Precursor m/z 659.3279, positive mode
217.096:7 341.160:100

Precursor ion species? [2M+Na]+. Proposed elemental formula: C16H22N4O3. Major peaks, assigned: 217.096 C12H13N2O2+. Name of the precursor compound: 3-[(3-cyclopropyl-1,2,4-oxadiazol-5-yl)methyl]-1-[(3-methyl-1,2-oxazol-5-yl)methyl]piperidin-3-ol. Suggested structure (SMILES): Cc1cc(CN2CCCC(O)(Cc3nc(C4CC4)no3)C2)on1. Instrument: Bruker timsTOF Pro 2. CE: 20/40/60 eV combined. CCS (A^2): 239.2.
